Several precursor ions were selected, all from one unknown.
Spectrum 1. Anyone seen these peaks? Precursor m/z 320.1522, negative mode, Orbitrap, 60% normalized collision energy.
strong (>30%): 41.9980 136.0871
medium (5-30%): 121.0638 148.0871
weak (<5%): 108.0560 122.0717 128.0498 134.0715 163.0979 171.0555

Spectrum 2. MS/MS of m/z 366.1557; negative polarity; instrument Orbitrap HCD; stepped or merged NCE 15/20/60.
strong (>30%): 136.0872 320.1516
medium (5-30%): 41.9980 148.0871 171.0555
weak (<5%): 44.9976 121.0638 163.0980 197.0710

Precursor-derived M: 321.1595 from 320.1522 as [M-H]-, 321.1575 from 366.1557 as [M+HCOO]-.
Top-ranked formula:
C18H19N5O
Peak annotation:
from the [M-H]- precursor, 171.0555 C10H7N2O-; 148.0871 C8H10N3-; 136.0871 C7H10N3-; 121.0638 C6H7N3-; 41.9980 CNO-
Output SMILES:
Cc1nc(C2CCN(C(=O)c3ccc4ncccc4c3)CC2)n[nH]1
Name:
6-[4-(5-METHYL-4H-1,2,4-TRIAZOL-3-YL)PIPERIDINE-1-CARBONYL]QUINOLINE
